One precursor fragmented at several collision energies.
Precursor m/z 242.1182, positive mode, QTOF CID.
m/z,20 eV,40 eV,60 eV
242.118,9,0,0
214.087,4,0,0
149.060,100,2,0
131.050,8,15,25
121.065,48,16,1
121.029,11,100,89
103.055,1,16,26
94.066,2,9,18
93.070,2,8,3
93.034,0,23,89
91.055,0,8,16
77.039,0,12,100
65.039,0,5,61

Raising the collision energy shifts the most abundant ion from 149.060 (C9H9O2+) to 77.039 (C6H5+).
{"adduct": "[M+H]+", "fragments": "149.060 C9H9O2+, 131.050 C9H7O+, 121.065 C8H9O+, 121.029 C7H5O2+, 103.055 C8H7+, 94.066 C6H8N+, 93.034 C6H5O+, 91.055 C7H7+", "formula": "C15H15NO2", "smiles": "CCOc1ccccc1C(=O)Nc1ccccc1", "name": "2-ethoxy-N-phenylbenzamide"}
